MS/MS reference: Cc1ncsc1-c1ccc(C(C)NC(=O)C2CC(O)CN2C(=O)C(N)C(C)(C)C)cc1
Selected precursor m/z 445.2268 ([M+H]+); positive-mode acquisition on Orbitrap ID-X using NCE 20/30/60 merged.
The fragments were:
69.0697=2%(C5H9+) 86.0599=12%(C4H8NO+) 86.0963=13%(C5H12N+) 131.0815=11%(C5H11N2O2+) 141.0699=6% 142.0777=9% 175.0578=12% 187.0452=2%(C11H9NS+) 199.1442=3%(C10H19N2O2+) 202.0686=100%(C12H12NS+) 227.1395=6%(C11H19N2O3+) 244.1659=2%(C11H22N3O3+) 332.1428=25%(C17H22N3O2S+)
